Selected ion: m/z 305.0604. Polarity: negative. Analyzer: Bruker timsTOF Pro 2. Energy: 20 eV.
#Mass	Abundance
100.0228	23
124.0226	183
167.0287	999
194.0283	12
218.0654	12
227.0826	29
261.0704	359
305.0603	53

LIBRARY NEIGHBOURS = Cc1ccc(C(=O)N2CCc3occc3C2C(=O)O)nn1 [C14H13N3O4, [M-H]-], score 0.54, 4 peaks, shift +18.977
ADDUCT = [M-H]-
FORMULA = C14H14N2O4S
PRECURSOR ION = C14H13N2O4S-
FRAGMENTS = 261.0704 C13H13N2O2S-; 167.0287 C7H7N2OS-; 124.0226 C6H6NS-
NEUTRAL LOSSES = CO2 (carbon dioxide) to 261.0704
NAME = 5-{[(2-cyclopropyl-1,3-thiazol-4-yl)formamido]methyl}-3-methylfuran-2-carboxylic acid
SMILES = Cc1cc(CNC(=O)c2csc(C3CC3)n2)oc1C(=O)O
